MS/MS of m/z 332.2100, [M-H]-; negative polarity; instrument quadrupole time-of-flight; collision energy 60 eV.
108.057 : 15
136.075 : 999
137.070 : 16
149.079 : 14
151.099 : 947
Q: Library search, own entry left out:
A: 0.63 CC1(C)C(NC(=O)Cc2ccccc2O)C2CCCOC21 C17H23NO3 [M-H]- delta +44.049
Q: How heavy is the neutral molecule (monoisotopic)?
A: 333.2165
Q: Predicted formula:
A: C17H27N5O2
Q: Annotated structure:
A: Cc1cc(NC(=O)NC(C2CC2)C2CCCCO2)c(N(C)C)nn1
